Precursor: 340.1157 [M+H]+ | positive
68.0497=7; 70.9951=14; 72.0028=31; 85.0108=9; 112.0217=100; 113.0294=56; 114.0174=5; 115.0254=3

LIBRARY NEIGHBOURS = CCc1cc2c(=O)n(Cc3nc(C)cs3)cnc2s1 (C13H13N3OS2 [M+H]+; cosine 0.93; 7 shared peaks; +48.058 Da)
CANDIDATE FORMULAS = C13H15F2N7S (+1.9 ppm), C13H26NO3PS2 (-2.2 ppm), C15H21N3O2S2 (+2.7 ppm), C9H18ClN7O5 (+7.8 ppm), C15H15F6NO (+7.8 ppm); 70 CHNOPSFCl formulas within 10 ppm
FORMULA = C15H21N3O2S2
FRAGMENTS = 113.0294 C5H7NS+, 112.0217 C5H6NS+
GROUPS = sulfone; pyridine; thiazole
SMILES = Cc1csc(CN(C)c2ccc(S(=O)(=O)C(C)(C)C)nc2)n1
NAME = N-methyl-N-[(4-methyl-1,3-thiazol-2-yl)methyl]-6-(2-methylpropane-2-sulfonyl)pyridin-3-amine
INSTRUMENT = Bruker timsTOF Pro 2
COLLISION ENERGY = 60 eV
CCS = 180.3
